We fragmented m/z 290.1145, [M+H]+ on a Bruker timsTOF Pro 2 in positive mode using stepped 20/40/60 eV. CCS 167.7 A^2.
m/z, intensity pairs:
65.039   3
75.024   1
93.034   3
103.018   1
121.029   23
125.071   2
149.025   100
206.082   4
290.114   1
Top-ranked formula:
C14H15N3O4
Groups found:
carboxylic acid; amide; benzene ring
Which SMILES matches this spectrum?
CCC(NC(=O)c1cccc(C(=O)O)c1)c1noc(C)n1
